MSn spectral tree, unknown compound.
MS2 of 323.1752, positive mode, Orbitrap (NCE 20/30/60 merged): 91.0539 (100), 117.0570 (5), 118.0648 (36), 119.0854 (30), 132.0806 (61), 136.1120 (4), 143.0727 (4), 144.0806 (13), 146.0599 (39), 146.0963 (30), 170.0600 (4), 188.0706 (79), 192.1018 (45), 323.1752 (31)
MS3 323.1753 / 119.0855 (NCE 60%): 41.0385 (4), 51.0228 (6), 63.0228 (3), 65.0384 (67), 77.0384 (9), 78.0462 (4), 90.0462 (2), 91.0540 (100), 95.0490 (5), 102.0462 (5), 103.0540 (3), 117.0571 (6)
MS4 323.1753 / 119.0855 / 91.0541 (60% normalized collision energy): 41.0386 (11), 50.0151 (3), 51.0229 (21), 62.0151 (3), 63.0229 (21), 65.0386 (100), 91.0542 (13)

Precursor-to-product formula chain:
C20H23N2O2+, minus C11H12N2O2 gives C9H11+, minus C2H4 gives C7H7+
Which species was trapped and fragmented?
[M+H]+
What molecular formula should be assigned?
C20H22N2O2
Exam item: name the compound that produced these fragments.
N-(2-phenylpropyl)tryptophan
Predicted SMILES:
CC(CNC(Cc1c[nH]c2ccccc12)C(=O)O)c1ccccc1
